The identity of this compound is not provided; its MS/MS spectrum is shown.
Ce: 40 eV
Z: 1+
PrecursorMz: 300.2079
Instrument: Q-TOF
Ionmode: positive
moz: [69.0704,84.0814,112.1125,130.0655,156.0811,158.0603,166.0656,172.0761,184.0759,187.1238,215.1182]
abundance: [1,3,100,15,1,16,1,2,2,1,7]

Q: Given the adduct [M+H]+, what is the neutral mass? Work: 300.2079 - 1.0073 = 299.2006 Da.
11 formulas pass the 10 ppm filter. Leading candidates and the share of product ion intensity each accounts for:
C15H26FN3O2 -0.9 ppm, 68%
C18H25N3O +2.9 ppm, 97%
C8H23F2N9O +4.2 ppm, 86%
C13H25F4N3 +7.2 ppm, 68%
C11H22FN9 +8.0 ppm, 69%
Record: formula C18H25N3O; mass accuracy +2.9 ppm; RDBE 8; chosen by fragment support.
Interpreting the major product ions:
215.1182 C13H15N2O+, loss of piperidine (C5H11N)
158.0603 C10H8NO+, loss of C8H18N2
130.0655 C9H8N+, loss of C9H18N2O
112.1125 C7H14N+, loss of C11H12N2O
84.0814 C5H10N+, loss of C13H16N2O; tetrahydropyridinium (piperidine type)
Assign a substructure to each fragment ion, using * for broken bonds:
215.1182 *CCN(C)Cc1cc(=O)[nH]c2ccccc12
158.0603 *Cc1cc(=O)[nH]c2ccccc12
112.1125 *CCN1CCCCC1
84.0814 *N1CCCCC1
Answer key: 4-({methyl[2-(piperidin-1-yl)ethyl]amino}methyl)-1,2-dihydroquinolin-2-one (C18H25N3O); SMILES CN(CCN1CCCCC1)Cc1cc(=O)[nH]c2ccccc12
